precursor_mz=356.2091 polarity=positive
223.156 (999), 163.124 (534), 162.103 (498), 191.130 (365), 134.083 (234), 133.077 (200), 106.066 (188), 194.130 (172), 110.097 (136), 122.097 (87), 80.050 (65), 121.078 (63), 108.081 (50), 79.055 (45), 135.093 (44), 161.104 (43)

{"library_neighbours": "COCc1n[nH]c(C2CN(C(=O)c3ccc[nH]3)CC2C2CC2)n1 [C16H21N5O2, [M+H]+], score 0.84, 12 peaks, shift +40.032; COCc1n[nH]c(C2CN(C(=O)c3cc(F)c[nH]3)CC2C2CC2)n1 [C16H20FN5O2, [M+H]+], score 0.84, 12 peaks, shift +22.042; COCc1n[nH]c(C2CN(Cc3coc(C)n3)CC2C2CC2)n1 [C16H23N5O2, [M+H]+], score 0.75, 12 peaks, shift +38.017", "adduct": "[M+H]+", "formula": "C19H25N5O2", "fragments": "223.156 C11H19N4O+; 163.124 C10H15N2+; 162.103 C9H12N3+", "rdbe": "10", "groups": "amide; methoxy; pyrrolidine", "smiles": "C1C(C2CC2)C(c2nc(COC)n[nH]2)CN1C(=O)c1[nH]ccc1C1CC1", "instrument": "Bruker timsTOF Pro 2", "collision_energy": "40 eV", "ccs": "188.2"}
